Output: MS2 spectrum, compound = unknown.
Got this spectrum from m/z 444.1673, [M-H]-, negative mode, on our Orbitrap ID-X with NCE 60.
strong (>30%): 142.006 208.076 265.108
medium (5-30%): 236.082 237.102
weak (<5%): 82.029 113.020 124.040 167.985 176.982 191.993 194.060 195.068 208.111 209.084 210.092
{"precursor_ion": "C24H22N5O4-", "fragments": "265.108 C15H13N4O-, 237.102 C15H13N2O-, 236.082 C14H10N3O-", "formula": "C24H23N5O4", "groups": "methoxy, urea, benzene ring, pyrazole, pyrimidine", "smiles": "C1c2nc3cc(-c4ccccc4)[nH]n3c(=O)c2CCN1C(=O)Nc1cc(OC)cc(OC)c1"}
